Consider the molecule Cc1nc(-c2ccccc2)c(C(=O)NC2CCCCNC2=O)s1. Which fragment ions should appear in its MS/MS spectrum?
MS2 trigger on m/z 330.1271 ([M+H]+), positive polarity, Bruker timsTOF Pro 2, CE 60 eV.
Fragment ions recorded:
| m/z | rel. int. | ion |
|---|---|---|
| 84.081 | 7 | C5H10N+ |
| 89.039 | 20 |  |
| 91.055 | 19 |  |
| 133.012 | 100 |  |
| 135.027 | 9 |  |
| 161.006 | 2 |  |
| 174.038 | 4 | C10H8NS+ |
| 176.054 | 6 | C10H10NS+ |
| 202.034 | 10 | C11H8NOS+ |
CCS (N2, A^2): 179.0
